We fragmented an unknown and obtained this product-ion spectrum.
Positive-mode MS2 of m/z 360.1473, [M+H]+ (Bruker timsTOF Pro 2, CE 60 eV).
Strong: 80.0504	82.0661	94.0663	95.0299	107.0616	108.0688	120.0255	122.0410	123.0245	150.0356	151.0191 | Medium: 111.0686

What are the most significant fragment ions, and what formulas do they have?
150.0356 C8H5FNO+, 122.0410 C7H5FN+, 120.0255 C7H3FN+, 82.0661 C5H8N+
Write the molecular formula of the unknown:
C17H18FN5O3
Annotated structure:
COC1CN(C(=O)Cc2noc3ccc(F)cc23)CC1c1cn(C)nn1
